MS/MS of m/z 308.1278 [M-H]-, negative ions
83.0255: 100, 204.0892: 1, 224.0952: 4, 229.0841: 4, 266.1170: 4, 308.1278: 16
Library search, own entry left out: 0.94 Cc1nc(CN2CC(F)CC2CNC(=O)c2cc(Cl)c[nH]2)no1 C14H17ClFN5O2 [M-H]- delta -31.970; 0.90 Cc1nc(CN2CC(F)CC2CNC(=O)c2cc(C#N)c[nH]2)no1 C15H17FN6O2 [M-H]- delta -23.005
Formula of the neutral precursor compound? C12H16FN7O2
Structure, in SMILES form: Cc1nc(CN2CC(F)CC2CNC(=O)c2c[nH]nn2)no1
Which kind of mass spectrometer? Bruker timsTOF Pro 2
CE: stepped 20/40/60 eV
Collision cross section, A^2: 168.0
